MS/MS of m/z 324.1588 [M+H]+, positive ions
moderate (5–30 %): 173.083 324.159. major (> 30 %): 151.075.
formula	C20H21NO3
smiles	O=c1cc(CCc2ccc(OC)c(OC)c2)n(C)c2ccccc12
instrument	Orbitrap ID-X
collision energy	NCE 45%
